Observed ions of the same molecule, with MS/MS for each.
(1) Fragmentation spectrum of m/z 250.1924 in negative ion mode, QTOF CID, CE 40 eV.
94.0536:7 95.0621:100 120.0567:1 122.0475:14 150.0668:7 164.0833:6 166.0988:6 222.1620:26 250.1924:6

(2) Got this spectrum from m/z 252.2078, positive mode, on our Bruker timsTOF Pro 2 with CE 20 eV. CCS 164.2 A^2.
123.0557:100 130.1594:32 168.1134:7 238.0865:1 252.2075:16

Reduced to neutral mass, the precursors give 251.1997 from 250.1924 as [M-H]-, 251.2005 from 252.2078 as [M+H]+.
1. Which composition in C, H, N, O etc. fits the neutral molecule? C14H25N3O
2. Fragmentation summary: from the [M-H]- precursor, 222.1620 C12H20N3O-, 150.0668 C7H8N3O-, 122.0475 C6H6N2O-, 95.0621 C5H7N2-, 94.0536 C5H6N2-
3. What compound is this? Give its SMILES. CCC(CC)CN(CC)C(=O)c1nc(C)[nH]c1C
